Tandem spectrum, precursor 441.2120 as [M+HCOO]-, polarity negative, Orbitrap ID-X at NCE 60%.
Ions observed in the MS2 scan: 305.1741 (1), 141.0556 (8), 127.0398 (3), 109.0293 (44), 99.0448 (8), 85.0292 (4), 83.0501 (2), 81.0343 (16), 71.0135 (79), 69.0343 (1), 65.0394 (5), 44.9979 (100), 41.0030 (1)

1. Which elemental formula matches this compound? C21H32O7
2. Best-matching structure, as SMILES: COC1OC(O)C2(CCC3(O2)C(C)CC2OC(=O)C4(C)CCCC3(C)C24)C1O
